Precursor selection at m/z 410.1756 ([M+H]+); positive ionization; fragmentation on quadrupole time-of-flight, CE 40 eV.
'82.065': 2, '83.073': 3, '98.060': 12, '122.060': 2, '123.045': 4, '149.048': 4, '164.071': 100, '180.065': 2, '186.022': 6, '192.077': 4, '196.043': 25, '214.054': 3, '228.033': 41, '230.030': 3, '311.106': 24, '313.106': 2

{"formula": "C19H27N3O5S", "fragments": "311.106 C14H19N2O4S+, 228.033 C9H10NO4S+, 214.054 C9H12NO3S+, 196.043 C9H10NO2S+, 186.022 C7H8NO3S+, 164.071 C9H10NO2+, 149.048 C8H7NO2+, 98.060 C5H8NO+", "name": "N-(2-methoxy-5-{[2-(pyrrolidine-1-carbonyl)piperidin-1-yl]sulfonyl}phenyl)acetamide", "smiles": "C(C)(=O)Nc1cc(S(=O)(=O)N2CCCCC2C(=O)N2CCCC2)ccc1OC"}
